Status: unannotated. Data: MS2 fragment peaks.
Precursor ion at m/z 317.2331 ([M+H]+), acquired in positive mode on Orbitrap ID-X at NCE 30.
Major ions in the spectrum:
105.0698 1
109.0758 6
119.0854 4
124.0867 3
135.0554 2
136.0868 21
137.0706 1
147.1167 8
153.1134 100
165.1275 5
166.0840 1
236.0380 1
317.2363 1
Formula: C18H28N4O
Smiles: Cn1nc(C2CC2)nc1CNC1(CO)C2CC3CC(C2)CC1C3
